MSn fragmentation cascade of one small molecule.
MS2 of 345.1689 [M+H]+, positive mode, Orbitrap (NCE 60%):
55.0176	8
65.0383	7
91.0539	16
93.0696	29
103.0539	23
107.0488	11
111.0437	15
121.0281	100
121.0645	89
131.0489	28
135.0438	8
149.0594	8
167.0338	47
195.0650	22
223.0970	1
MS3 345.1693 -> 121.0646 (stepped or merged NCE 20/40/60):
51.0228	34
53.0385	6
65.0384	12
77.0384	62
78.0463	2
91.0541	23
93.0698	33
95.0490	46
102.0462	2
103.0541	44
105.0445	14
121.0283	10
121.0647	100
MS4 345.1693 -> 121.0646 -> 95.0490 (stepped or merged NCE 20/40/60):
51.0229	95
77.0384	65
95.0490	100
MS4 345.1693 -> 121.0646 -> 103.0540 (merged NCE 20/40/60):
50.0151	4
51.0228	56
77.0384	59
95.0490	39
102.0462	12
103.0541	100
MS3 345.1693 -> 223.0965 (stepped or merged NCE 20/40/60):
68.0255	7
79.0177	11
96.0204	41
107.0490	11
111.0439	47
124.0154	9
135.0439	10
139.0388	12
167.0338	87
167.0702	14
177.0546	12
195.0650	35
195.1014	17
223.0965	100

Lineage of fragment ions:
C20H25O5+ -(C12H16O4)-> C8H9O+ -(C2H2)-> C6H7O+
C20H25O5+ -(C12H16O4)-> C8H9O+ -(H2O)-> C8H7+
C20H25O5+ -(C8H10O)-> C12H15O4+
- Which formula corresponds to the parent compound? C20H24O5
- SMILES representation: CCOc1cc(C(=O)c2ccccc2OCC)c(OCC)cc1OC
